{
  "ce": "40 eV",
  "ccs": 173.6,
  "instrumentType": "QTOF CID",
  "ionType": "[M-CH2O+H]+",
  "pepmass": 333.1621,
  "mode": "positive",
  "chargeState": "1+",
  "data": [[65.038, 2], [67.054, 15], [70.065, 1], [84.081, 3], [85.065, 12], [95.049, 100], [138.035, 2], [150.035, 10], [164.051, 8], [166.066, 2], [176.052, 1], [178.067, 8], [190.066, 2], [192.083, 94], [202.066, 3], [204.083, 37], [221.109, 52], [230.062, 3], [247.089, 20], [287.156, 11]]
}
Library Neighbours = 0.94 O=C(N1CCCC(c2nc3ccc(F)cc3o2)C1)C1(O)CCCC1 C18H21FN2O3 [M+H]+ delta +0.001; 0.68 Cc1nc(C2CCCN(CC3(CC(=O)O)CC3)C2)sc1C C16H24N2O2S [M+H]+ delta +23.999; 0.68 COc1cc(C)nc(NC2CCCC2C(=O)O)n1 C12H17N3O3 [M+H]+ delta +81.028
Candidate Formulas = C20H27O4P (+1.9 ppm), C19H26N2O3S (-2.8 ppm), C19H23F5O (-4.2 ppm), C20H24F2N2S (+7.1 ppm), C12H20F2N8O3 (+7.6 ppm); 75 CHNOPSFCl formulas within 10 ppm
Formula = C19H26N2O3S
Fragments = 247.089 C13H15N2OS+, 192.083 C11H14NS+, 178.067 C10H12NS+, 95.049 C6H7O+, 67.054 C5H7+
Smiles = C1CCCN(C(=O)C2CSCN2C(=O)c2ccc(OCC)cc2)CC1
Name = 1-[3-(4-ethoxybenzoyl)-1,3-thiazolidine-4-carbonyl]azepane
